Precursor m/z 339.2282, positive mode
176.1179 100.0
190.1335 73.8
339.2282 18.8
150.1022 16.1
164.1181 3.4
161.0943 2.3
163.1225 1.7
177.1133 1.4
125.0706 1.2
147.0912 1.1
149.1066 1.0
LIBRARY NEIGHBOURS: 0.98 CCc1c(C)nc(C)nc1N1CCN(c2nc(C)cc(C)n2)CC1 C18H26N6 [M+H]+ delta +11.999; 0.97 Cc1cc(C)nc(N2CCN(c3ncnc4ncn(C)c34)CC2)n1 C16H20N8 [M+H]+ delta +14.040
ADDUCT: [M+H]+
CANDIDATE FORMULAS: C18H30N2O4 (+1.1 ppm), C19H26N6 (-2.9 ppm), C21H29F3 (-3.6 ppm); 12 CHNOPSFCl formulas within 5 ppm
FORMULA: C19H26N6
FRAGMENTS: 190.1335 C11H16N3+, 176.1179 C10H14N3+, 164.1181 C9H14N3+, 150.1022 C8H12N3+
SMILES: Cc1cc(C)nc(N2CCN(c3nc(C4CC4)nc(C)c3C)CC2)n1
INSTRUMENT: Orbitrap ID-X
COLLISION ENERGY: NCE 45%
